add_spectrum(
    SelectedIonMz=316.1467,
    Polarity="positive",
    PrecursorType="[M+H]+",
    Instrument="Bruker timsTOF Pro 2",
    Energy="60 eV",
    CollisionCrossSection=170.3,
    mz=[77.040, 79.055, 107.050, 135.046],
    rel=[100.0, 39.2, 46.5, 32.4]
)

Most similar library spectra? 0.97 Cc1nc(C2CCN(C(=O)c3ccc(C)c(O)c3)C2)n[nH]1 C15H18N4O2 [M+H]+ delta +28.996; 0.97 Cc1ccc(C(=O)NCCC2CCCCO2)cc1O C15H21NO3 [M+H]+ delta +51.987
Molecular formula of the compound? C17H18FN3O2
IHD? 10
Which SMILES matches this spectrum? Cc1ccc(C(=O)N2CCN(c3ccc(F)cn3)CC2)cc1O
Which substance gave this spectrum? 5-[4-(5-fluoropyridin-2-yl)piperazine-1-carbonyl]-2-methylphenol
